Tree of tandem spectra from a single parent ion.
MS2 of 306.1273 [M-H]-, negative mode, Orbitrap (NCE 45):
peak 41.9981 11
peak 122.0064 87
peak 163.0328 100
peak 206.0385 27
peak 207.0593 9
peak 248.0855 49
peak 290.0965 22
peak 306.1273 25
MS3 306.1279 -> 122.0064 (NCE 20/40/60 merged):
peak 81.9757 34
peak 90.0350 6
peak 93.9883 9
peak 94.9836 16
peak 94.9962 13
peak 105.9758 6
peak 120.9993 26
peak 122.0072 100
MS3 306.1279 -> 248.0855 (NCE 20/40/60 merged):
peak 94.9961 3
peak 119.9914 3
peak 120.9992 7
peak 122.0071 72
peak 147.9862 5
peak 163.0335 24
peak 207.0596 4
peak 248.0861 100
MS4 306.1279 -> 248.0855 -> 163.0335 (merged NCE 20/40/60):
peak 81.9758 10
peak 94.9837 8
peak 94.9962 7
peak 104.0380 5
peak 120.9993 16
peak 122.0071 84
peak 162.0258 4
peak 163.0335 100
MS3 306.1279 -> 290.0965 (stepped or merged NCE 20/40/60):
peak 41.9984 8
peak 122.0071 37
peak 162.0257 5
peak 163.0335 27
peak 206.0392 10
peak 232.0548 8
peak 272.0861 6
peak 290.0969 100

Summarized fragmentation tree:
C15H20N3O2S- -(C3H6O)-> C12H14N3OS- -(C4H7NO)-> C8H7N2S-
C15H20N3O2S- -(CH4)-> C14H16N3O2S-
1. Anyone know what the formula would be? C15H21N3O2S
2. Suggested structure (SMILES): Cc1nc(-c2c[nH]c(C(=O)NC(C)(C)C(C)(C)O)c2)cs1
